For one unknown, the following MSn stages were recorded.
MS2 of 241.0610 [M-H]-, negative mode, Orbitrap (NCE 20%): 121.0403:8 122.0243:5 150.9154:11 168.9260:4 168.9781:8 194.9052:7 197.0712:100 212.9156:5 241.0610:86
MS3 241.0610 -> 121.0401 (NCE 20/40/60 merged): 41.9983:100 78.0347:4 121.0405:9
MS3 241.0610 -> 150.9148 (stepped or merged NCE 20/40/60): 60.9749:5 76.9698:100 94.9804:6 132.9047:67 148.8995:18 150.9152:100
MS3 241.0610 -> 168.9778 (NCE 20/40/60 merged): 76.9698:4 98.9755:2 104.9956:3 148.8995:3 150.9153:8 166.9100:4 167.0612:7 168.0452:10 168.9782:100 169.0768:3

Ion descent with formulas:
C13H9N2O3- -(C7H4O2)-> C6H5N2O-
formula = C13H10N2O3
smiles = O=C(O)c1cccc(NC(=O)c2cccnc2)c1
